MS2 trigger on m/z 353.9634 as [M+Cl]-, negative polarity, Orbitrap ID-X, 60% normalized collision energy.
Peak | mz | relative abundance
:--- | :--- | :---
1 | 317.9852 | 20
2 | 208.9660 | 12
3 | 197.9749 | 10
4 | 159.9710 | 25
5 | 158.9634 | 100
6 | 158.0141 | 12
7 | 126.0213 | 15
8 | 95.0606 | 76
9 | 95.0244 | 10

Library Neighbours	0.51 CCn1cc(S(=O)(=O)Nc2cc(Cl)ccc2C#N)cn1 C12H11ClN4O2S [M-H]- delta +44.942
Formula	C11H11Cl2N3O2S
Fragments	317.9852 C11H10Cl2N3O2S-; 158.9634 C6H3Cl2N-; 95.0606 C5H7N2-
Smiles	Cc1nn(C)cc1S(=O)(=O)Nc1ccc(Cl)c(Cl)c1
